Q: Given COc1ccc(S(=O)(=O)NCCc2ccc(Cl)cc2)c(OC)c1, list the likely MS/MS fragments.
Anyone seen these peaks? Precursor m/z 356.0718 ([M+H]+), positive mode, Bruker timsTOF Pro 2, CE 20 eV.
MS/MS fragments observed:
**> 30 %** 201.0226 [C8H9O4S+]
**5–30 %** 139.0315 [C8H8Cl+],153.0553
**≤ 5 %** 109.0652 [C7H9O+]
CCS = 173.9
